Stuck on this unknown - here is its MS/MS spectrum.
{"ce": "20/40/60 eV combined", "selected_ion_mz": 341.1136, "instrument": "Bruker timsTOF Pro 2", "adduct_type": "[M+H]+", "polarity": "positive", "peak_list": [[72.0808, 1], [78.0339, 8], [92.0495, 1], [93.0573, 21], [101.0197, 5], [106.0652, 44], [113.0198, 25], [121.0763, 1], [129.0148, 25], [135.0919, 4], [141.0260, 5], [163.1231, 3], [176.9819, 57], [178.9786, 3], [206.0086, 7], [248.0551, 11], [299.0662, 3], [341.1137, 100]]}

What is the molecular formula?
C16H18F2N2O2S
What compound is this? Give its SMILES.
CCCN(CCc1ccccn1)S(=O)(=O)c1ccc(F)cc1F
